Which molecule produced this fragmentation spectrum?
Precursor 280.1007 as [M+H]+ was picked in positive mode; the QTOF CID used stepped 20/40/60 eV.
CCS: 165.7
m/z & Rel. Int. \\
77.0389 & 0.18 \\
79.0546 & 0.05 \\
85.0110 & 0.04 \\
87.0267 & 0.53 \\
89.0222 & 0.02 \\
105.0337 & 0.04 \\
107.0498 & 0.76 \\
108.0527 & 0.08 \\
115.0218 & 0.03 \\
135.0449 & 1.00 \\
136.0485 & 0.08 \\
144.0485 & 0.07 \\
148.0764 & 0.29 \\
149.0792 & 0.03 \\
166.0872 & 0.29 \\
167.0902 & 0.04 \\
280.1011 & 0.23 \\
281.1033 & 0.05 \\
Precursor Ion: C14H18NO3S+
Diagnostic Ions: 105.0337 = benzoyl; 77.0389 = phenyl
Formula: C14H17NO3S
Smiles: c1cc(CN(C)C(=O)C2CCSC2)ccc1C(=O)O
